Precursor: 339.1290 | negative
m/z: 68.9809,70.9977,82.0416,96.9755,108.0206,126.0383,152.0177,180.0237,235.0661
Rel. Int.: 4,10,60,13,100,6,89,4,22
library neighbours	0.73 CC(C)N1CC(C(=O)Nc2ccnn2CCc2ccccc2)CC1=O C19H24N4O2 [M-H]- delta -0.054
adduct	[M-H]-
neutral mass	340.1358
formula	C18H20N4OS
groups	amide; benzene ring; pyrazole; thiazole
smiles	CCc1nc(CC(=O)Nc2ccnn2CCc2ccccc2)cs1
instrument	Bruker timsTOF Pro 2
collision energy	40 eV
ccs	187.4
